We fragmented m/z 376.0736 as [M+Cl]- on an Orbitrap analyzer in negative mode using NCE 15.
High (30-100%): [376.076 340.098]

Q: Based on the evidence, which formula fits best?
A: C17H16ClN5O
Q: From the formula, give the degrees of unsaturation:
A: 12
Q: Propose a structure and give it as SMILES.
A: O=C(NCCNc1cc(-n2cccc2)ncn1)c1ccccc1Cl
